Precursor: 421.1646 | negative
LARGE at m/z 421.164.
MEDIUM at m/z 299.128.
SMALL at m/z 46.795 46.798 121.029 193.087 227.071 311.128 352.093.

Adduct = [M-H]-
Candidate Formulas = C18H35Cl2F2O2P (-0.2 ppm), C25H26O6 (-2.5 ppm), C20H29F3O4S (-4.7 ppm); 88 CHNOPSFCl formulas within 5 ppm
Formula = C25H26O6
Fragments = 299.128 C18H19O4-
Class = Phenylpropanoids and polyketides > Flavonoids > Flavones
Groups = phenol; benzene ring; prenyl
Smiles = c12c(O)cc(O)c(CC=C(C)C)c1oc(-c1ccc(O)cc1O)c(CC=C(C)C)c2=O
Name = Mulberrin
Main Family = Moraceae
Instrument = Orbitrap ID-X
Collision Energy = 20% (normalized)
